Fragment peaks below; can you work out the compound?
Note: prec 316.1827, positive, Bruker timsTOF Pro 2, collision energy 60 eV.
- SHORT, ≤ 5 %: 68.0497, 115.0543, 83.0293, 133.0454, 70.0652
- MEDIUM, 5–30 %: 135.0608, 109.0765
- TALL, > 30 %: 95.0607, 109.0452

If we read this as [M+H]+, the neutral should be 316.1827 - 1.0073 = 315.1754 Da.
Mass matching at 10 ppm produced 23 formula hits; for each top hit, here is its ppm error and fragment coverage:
C18H22FN3O +2.3 ppm, 100%
C11H19F2N9 +7.2 ppm, 100%
C13H25N5O2S +8.0 ppm, 98%
Coverage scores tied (C18H22FN3O, C11H19F2N9); formula set to C18H22FN3O (+2.3 ppm, RDBE 9).
Explaining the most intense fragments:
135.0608 C9H8F+, loss of C9H15N3O
115.0543 C9H7+, loss of C9H16FN3O
109.0765 C6H9N2+, loss of C12H14FNO
109.0452 C7H6F+, loss of C11H17N3O; fluorobenzyl
95.0607 C5H7N2+, loss of C13H16FNO
68.0497 C4H6N+, loss of C14H17FN2O
Structure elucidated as Cn1cc(CCC(=O)N2CCCC2Cc2ccc(F)cc2)cn1; its formula is C18H22FN3O.
Configuration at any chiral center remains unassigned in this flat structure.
